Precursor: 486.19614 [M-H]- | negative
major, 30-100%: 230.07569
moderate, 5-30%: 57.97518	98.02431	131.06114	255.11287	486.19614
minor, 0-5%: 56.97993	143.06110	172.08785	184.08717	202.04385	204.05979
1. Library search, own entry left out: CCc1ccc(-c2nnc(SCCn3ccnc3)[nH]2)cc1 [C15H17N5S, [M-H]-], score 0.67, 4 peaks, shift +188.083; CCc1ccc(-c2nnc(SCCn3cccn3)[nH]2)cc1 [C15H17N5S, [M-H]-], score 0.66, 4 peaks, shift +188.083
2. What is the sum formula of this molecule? C27H29N5O2S
3. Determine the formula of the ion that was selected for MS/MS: C27H28N5O2S-
4. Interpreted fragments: 255.11287 C15H15N2O2-, 230.07569 C12H12N3S-, 204.05979 C10H10N3S-, 98.02431 C4H4NO2-, 56.97993 C2HS-
5. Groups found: amide; thioether; benzene ring; indole; pyrazole
6. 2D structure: Cc1ccc2[nH]cc(CCNC(=O)CCC(=O)N3CCSc4c3c(C)nn4-c3ccccc3)c2c1
7. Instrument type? Orbitrap ID-X
8. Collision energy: stepped or merged NCE 20/45/60
